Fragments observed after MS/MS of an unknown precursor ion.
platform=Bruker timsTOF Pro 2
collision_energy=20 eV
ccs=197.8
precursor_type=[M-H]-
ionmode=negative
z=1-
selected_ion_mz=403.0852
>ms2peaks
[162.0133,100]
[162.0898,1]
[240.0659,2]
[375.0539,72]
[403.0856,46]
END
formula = C19H15F3N4OS
smiles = O=C(NC1(c2cccc(C(F)(F)F)c2)CCC1)c1cnc(-c2ncccn2)s1
